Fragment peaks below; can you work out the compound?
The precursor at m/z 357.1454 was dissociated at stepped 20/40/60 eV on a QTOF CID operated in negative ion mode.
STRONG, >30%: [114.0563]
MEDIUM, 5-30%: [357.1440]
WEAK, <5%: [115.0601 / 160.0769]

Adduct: [M-H]-
Formula: C19H22N2O5
Smiles: Cc1noc(C)c1COc1ccc(CC(=O)N2CCCC2C(=O)O)cc1
